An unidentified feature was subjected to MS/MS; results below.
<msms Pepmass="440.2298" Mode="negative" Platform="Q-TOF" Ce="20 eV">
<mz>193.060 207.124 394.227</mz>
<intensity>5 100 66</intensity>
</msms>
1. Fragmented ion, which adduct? [M+HCOO]-
2. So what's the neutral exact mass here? 395.2321
3. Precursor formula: C23H30N5O4-
4. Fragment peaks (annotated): 394.227 C22H28N5O2-; 207.124 C10H15N4O-
5. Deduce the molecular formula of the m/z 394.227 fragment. C22H28N5O2-
6. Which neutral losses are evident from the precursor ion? CH2O2 (formic acid from the adduct) to 394.227
7. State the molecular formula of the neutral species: C22H29N5O2
8. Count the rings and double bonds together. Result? 11
9. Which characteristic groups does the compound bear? methoxy, urea, benzene ring, piperidine, pyrimidine
10. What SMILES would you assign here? COc1ccnc(NC2CCN(C(=O)NC(c3ccccc3)C3CCC3)CC2)n1
